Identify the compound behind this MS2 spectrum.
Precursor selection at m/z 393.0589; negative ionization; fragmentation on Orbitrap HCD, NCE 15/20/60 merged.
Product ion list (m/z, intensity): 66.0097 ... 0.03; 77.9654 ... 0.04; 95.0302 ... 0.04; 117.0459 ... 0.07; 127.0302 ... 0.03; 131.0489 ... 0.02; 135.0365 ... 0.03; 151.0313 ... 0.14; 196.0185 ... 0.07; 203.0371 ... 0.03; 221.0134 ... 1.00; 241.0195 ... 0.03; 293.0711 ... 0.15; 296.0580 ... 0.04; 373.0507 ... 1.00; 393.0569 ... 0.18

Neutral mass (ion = [M-H]-): 393.0589 + 1.0073 = 394.0662 Da.
Formula: C15H12F2N6O3S, +0.5 ppm, RDBE 12 (one of 105 candidates at 5 ppm).
Product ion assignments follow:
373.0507 C15H10FN6O3S-, loss of hydrogen fluoride (FH)
293.0711 C15H8FN5O-, loss of FH3NO2S
221.0134 C8H5N4O2S-, loss of C7H6F2N2O
95.0302 C6H4F-, loss of C9H7FN6O3S
77.9654 NO2S-, loss of C15H11F2N5O
66.0097 C2N3-, loss of C13H11F2N3O3S
Substructure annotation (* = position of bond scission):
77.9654 *S(N)(=O)=O
With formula C15H12F2N6O3S, the structure that explains the spectrum is Nc1nc(Nc2ccc(S(N)(=O)=O)cc2)nn1C(=O)c1c(F)cccc1F.
Chemotaxonomic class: Benzene and substituted derivatives / Benzenesulfonamides
